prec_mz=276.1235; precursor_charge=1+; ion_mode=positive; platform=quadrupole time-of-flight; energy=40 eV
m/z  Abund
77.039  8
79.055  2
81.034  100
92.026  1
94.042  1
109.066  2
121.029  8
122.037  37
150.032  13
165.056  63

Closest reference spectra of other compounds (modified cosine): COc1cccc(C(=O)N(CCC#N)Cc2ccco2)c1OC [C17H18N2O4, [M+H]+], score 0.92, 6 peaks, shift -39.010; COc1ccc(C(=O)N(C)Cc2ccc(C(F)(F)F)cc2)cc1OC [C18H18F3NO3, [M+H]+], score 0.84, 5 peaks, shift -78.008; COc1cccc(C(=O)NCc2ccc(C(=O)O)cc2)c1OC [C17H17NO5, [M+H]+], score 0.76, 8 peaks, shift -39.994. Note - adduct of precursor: [M+H]+. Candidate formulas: C8H17N7O2S (-0.8 ppm), C10H20F3NO2S (-1.7 ppm), C15H17NO4 (+1.7 ppm), C8H14F5N5 (-2.6 ppm); 18 CHNOPSFCl formulas within 10 ppm. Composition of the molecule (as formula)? C15H17NO4. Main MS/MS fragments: 165.056 C9H9O3+; 122.037 C7H6O2+; 121.029 C7H5O2+; 81.034 C5H5O+; 77.039 C6H5+. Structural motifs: amide, methoxy, benzene ring, furan. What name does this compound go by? N-[(furan-2-yl)methyl]-2,3-dimethoxy-N-methylbenzamide. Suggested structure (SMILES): c1ccc(C(=O)N(C)Cc2ccco2)c(OC)c1OC.
